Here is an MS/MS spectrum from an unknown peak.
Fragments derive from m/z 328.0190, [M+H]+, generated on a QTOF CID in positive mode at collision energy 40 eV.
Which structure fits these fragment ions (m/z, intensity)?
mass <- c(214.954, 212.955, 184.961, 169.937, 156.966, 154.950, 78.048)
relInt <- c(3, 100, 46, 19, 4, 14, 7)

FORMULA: C13H14BrNO4
NAME: (2R)-1-(2-bromo-5-methoxybenzoyl)pyrrolidine-2-carboxylic acid
SMILES: O=C(c1cc(OC)ccc1Br)N1CCCC1C(=O)O
